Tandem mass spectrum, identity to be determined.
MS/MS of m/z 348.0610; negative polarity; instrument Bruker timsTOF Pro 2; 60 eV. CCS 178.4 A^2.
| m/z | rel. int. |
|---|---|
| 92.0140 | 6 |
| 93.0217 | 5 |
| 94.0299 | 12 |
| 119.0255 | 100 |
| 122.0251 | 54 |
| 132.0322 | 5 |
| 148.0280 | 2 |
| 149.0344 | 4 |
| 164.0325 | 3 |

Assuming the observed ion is [M-H]-, M is 348.0610 + 1.0073 = 349.0683 Da.
Got 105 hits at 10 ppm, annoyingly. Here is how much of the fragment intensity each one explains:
C11H8FN9O4 -0.1 ppm, 100%
C13H11F4N3O4 -0.8 ppm, 100%
C12H12N7O4P -1.6 ppm, 100%
C16H10F3N3O3 +2.4 ppm, 100%
C14H7N9O3 +3.1 ppm, 100%
Tie-break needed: C16H10F3N3O3 = C14H7N9O3 on fragment coverage. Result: C16H10F3N3O3 (+2.4 ppm, RDBE 12).
Explained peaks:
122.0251 C6H4NO2-, loss of C10H5F3N2O
119.0255 C6H3N2O-, loss of C10H6F3NO2
94.0299 C5H4NO-, loss of C11H5F3N2O2
93.0217 C5H3NO-, loss of C11H6F3N2O2
92.0140 C5H2NO-, loss of C11H7F3N2O2
Possible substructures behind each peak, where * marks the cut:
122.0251 *C(=O)c1cc[nH]c(=O)c1
94.0299 *c1cc[nH]c(=O)c1
93.0217 *c1cc[nH]c(=O)c1
92.0140 *c1cc[nH]c(=O)c1
The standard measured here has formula C16H10F3N3O3 and structure O=C(Nc1cc(-c2ccc(C(F)(F)F)cc2)no1)c1cc[nH]c(=O)c1.
